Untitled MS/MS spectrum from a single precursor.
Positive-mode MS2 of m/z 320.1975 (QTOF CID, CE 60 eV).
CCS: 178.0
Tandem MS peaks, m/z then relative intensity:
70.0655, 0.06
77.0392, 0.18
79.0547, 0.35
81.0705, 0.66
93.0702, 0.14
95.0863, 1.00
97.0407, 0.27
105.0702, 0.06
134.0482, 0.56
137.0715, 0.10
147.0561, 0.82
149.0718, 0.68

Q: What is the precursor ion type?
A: [M+H]+
Q: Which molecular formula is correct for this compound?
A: C17H25N3O3
Q: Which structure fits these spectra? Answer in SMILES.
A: COC1CCCC(CC(=O)N2CCCC2c2ccc(O)nn2)C1
